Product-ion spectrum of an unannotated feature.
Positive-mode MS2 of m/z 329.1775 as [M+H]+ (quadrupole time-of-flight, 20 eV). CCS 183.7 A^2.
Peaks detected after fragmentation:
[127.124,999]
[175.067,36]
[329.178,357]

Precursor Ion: C18H22FN4O+
Fragments: 175.067 C10H8FN2+, 127.124 C7H15N2+
Formula: C18H21FN4O
Groups: amide, secondary amine, benzene ring, piperidine, pyrazole, aryl fluoride
Smiles: n1(-c2ccc(F)cc2)ccc(CC(=O)N2CCC3(CC2)CNC3)n1
